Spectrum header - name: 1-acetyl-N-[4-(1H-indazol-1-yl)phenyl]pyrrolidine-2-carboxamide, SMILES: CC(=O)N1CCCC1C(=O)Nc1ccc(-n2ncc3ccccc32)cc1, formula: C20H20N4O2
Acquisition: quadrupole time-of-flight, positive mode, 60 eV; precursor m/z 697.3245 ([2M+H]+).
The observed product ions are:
[70.066[345]; 112.076[1000]; 140.071[157]]
